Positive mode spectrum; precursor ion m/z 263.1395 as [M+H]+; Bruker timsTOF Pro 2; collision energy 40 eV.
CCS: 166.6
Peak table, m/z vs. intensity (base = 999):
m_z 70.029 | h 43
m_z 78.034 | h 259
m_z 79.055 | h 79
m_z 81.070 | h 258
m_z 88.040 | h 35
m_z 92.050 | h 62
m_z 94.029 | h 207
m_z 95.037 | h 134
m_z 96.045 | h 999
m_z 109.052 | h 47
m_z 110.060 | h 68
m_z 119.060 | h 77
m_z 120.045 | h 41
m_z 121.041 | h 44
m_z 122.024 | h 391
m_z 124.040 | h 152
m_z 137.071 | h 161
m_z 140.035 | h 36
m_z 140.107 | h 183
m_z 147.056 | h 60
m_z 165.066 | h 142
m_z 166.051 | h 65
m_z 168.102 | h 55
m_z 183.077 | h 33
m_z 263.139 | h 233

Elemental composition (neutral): C14H18N2O3. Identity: 4-(octahydro-2H-1,4-benzoxazine-4-carbonyl)-1,2-dihydropyridin-2-one. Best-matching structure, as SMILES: O=C(c1cc[nH]c(=O)c1)N1CCOC2CCCCC21.
